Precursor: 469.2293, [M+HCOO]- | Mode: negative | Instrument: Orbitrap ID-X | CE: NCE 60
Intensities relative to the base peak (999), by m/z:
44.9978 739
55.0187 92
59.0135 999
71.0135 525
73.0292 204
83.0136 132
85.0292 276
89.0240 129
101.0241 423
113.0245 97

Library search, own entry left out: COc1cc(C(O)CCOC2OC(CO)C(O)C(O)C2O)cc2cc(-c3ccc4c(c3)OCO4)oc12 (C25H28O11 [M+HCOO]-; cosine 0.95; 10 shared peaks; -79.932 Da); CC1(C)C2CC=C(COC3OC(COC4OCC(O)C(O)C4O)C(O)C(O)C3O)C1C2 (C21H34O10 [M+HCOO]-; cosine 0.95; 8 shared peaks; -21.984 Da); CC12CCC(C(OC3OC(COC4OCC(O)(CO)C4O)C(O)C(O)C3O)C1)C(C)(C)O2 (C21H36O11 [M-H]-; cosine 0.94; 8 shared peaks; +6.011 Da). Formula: C19H36O10. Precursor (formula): C20H37O12-. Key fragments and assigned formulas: 71.0135 C3H3O2-; 59.0135 C2H3O2-; 44.9978 CHO2-. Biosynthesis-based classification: Fatty acids; Fatty acyl glycosides; Fatty acyl glycosides of mono- and disaccharides. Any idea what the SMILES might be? CCCCCCCCOC1OC(COC2OCC(O)C(O)C2O)C(O)C(O)C1O. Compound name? (2R,3R,4S,5S,6R)-2-octoxy-6-[[(2S,3R,4S,5R)-3,4,5-trihydroxyoxan-2-yl]oxymethyl]oxane-3,4,5-triol.
